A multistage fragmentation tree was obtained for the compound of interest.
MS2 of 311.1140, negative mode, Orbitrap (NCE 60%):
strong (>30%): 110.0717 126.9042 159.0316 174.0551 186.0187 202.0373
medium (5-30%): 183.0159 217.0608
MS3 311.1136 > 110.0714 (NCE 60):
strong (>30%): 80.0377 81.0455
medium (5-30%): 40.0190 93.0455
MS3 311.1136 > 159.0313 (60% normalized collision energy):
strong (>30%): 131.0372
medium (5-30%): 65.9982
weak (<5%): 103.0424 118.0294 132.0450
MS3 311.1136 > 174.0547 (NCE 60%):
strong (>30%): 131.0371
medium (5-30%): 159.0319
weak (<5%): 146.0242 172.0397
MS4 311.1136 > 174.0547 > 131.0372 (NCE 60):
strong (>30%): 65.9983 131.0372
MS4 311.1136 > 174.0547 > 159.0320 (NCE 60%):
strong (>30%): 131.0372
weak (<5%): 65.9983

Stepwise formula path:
C16H15N4O3- -(C11H7NO3)-> C5H8N3-
Question: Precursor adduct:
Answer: [M-H]-
Question: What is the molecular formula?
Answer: C16H16N4O3
Question: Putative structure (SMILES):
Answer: COc1ccc2c(=O)c(C(=O)NCCc3cnc[nH]3)c[nH]c2c1
